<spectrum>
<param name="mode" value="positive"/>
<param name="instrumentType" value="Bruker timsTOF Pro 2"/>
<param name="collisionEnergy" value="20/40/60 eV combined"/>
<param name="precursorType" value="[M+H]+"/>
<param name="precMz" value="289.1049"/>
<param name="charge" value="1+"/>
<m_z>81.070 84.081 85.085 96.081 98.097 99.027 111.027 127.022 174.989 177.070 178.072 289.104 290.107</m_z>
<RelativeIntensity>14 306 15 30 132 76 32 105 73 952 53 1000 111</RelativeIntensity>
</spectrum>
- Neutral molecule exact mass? 288.0966
- Formula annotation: C12H20N2O2S2
- Which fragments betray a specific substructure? 84.081 = tetrahydropyridinium (piperidine type)
- Give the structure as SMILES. Cc1cc(S(=O)(=O)NCC2CCCCN2)sc1C
